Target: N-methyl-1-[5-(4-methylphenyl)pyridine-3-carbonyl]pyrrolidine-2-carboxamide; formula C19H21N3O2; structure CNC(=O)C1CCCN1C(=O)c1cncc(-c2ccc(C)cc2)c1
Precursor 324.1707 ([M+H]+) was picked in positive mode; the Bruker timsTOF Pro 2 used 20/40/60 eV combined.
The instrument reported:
115.055	8
128.063	2
141.070	16
152.050	2	C11H6N+
153.058	10	C11H7N+
166.066	2	C12H8N+
167.074	35	C12H9N+
168.082	82	C12H10N+
196.076	100	C13H10NO+
265.134	61	C17H17N2O+
293.130	9	C18H17N2O2+
324.171	19	C19H22N3O2+
